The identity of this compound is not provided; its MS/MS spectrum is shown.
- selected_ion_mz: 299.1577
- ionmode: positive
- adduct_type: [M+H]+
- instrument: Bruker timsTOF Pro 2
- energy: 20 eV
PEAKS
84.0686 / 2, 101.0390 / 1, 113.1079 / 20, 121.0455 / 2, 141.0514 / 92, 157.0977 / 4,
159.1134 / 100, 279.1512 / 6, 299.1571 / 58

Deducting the [M+H]+ adduct from the precursor gives 299.1577 - 1.0073 = 298.1504 Da.
Candidate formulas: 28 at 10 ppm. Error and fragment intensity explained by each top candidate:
C10H18N8O3 +0.8 ppm, 56%
C15H20F2N2O2 +3.8 ppm, 100%
C9H22N4O7 +5.3 ppm, 94%
C14H22N2O5 -8.2 ppm, 96%
Annotation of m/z 279.1512 as C15H20FN2O2+ requires C15H20F2N2O2; C14H22N2O5 cannot supply it.
Top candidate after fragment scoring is C15H20F2N2O2 at +3.8 ppm with RDBE 6.
The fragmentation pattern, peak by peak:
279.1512 C15H20FN2O2+, loss of hydrogen fluoride (FH)
159.1134 C7H15N2O2+, loss of C8H6F2
157.0977 C7H13N2O2+, loss of C8H8F2
141.0514 C8H7F2+, loss of C7H14N2O2
113.1079 C6H13N2+, loss of C9H8F2O2
Cleavage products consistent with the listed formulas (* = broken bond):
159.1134 *N1CCN(C(C)C(=O)O)CC1
157.0977 *N1CCN(C(C)C(=O)O)CC1
141.0514 *C(C)c1ccc(F)cc1F
Pretty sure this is 2-{4-[1-(2,4-difluorophenyl)ethyl]piperazin-1-yl}propanoic acid, C15H20F2N2O2, SMILES CC(C(=O)O)N1CCN(C(C)c2ccc(F)cc2F)CC1.
